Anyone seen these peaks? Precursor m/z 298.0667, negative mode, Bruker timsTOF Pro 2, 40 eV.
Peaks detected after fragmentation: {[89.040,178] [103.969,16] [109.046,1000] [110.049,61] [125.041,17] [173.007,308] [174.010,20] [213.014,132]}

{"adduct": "[M-H]-", "formula": "C12H14FN3O3S", "smiles": "Cc1c(F)cccc1S(=O)(=O)Nc1noc(C(C)C)n1", "name": "3-fluoro-2-methyl-N-[5-(propan-2-yl)-1,2,4-oxadiazol-3-yl]benzene-1-sulfonamide"}
